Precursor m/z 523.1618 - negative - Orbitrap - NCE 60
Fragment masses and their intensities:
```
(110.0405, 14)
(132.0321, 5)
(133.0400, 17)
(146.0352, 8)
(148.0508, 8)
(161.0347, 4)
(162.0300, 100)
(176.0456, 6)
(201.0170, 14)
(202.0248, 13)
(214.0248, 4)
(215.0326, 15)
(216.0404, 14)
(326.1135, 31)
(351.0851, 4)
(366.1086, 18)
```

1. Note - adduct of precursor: [M+HCOO]-
2. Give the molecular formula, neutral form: C25H23FN4O5
3. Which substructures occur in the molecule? amide; methoxy; benzene ring; pyridine; pyrimidine; aryl fluoride
4. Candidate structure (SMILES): COc1ccc(CCn2c(=O)c3ncccc3n(CC(=O)Nc3ccc(F)cc3)c2=O)cc1OC
